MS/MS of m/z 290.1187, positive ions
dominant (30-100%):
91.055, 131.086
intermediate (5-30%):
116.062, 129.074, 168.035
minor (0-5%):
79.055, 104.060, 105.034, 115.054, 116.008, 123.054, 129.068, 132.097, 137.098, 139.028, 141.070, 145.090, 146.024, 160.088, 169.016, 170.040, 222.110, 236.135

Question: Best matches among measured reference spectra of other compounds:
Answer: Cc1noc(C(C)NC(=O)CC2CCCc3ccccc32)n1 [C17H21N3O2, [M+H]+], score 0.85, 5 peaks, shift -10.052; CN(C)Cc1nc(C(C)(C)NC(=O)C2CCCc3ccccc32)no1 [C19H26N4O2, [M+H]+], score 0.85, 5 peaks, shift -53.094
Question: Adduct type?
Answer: [M+Na]+
Question: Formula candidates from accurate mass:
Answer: C14H21NO2S (+0.7 ppm), C11H20ClF2N3 (-7.1 ppm), C10H21NO7 (-8.7 ppm); 13 CHNOPSFCl formulas within 10 ppm
Question: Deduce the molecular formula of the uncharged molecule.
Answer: C14H21NO2S
Question: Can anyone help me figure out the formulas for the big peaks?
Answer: 131.086 C10H11+; 116.062 C9H8+; 91.055 C7H7+
Question: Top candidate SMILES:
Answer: CCCCS(=O)(=O)NC(c1ccccc1)C1CC1
Question: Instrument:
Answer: Bruker timsTOF Pro 2
Question: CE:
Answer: 40 eV
Question: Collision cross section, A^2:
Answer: 169.2
